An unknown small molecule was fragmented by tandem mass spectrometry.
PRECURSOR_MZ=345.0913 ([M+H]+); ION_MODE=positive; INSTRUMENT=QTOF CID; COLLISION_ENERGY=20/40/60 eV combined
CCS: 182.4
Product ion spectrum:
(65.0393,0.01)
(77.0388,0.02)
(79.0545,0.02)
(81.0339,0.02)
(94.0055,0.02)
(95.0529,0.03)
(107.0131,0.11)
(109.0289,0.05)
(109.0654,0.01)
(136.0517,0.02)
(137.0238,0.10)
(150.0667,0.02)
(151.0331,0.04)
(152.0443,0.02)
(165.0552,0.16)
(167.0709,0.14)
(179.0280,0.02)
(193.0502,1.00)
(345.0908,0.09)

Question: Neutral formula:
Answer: C17H16N2O4S
Question: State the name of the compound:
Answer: N-(3-cyano-4,5-dimethylthiophen-2-yl)-8-methoxy-2,3-dihydro-1,4-benzodioxine-6-carboxamide
Question: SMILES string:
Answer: COc1cc(C(=O)Nc2sc(C)c(C)c2C#N)cc2c1OCCO2
